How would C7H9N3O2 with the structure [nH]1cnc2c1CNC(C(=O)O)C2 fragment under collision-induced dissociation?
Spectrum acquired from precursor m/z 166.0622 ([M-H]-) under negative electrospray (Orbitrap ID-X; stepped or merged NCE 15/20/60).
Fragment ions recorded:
#Mass;abundance;Annotation
80.038;8;C4H4N2-
106.041;4;C5H4N3-
107.048;18;C5H5N3-
122.072;100;C6H8N3-
166.062;4;C7H8N3O2-
